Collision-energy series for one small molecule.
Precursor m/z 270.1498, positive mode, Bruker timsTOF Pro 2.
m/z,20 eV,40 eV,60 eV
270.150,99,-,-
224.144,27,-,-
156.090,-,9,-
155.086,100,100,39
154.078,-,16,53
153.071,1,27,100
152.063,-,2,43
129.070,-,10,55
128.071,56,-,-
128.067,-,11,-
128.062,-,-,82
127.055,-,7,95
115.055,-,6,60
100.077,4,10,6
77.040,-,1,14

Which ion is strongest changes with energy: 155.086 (C12H11+) at the low end, 153.071 (C12H9+) at the high end.
1. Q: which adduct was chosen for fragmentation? [M+H]+
2. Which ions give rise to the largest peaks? 224.144 C16H18N+, 155.086 C12H11+, 154.078 C12H10+, 153.071 C12H9+, 152.063 C12H8+, 129.070 C10H9+, 128.071 C6H10NO2+, 128.062 C10H8+
3. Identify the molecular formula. C17H19NO2
4. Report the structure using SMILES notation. OC(=O)C1CCCN1CCc1ccc2ccccc2c1
5. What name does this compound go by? (2S)-1-[2-(naphthalen-2-yl)ethyl]pyrrolidine-2-carboxylic acid
